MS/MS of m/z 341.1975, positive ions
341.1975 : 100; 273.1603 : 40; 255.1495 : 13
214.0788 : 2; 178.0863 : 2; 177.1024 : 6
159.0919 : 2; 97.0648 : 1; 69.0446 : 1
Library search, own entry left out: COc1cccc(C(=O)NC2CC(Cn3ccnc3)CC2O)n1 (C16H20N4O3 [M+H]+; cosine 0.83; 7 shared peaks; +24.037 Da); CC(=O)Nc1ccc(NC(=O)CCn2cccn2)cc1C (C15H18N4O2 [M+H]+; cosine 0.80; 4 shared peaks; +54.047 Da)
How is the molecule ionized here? [M+H]+
Monoisotopic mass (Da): 340.1899
Which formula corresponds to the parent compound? C19H24N4O2
Any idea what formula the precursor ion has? C19H25N4O2+
Report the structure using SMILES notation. O=C(NC1CC(Cn2ccnc2)CC1O)c1cc2c(cn1)CCCC2
Which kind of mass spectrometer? Orbitrap ID-X
Energy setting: NCE 20
